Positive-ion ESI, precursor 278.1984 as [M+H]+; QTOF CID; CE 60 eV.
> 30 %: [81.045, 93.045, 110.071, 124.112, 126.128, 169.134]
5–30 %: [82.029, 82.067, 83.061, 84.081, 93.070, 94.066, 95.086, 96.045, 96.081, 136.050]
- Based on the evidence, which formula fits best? C14H23N5O
- SMILES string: CN1CCCCC(CNC(=O)NCc2ncccn2)C1
